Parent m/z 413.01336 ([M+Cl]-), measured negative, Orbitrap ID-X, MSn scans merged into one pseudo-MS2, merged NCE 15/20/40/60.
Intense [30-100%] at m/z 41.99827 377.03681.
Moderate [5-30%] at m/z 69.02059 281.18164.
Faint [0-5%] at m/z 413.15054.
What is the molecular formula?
C14H15BrN6O2
Calc. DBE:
10
Which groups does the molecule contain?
benzene ring; aryl bromide
Write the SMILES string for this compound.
CC(C)C(Oc1ccc(Br)cc1)c1noc(Cn2cnnn2)n1
